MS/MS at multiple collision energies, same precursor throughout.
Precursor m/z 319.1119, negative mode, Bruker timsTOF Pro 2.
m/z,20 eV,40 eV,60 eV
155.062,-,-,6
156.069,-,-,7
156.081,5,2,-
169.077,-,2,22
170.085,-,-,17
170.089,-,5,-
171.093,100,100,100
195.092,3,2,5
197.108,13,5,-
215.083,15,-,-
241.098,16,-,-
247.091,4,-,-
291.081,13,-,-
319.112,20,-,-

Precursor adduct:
[M-H]-
For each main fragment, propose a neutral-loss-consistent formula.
291.081 C14H15N2O3S-; 241.098 C14H13N2O2-; 215.083 C12H11N2O2-; 197.108 C13H13N2-; 171.093 C11H11N2-; 169.077 C11H9N2-
Neutral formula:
C16H20N2O3S
Please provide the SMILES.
CCS(=O)CCNc1c(C(=O)O)cnc2c(C)c(C)ccc12
What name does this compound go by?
4-{[2-(ethanesulfinyl)ethyl]amino}-7,8-dimethylquinoline-3-carboxylic acid
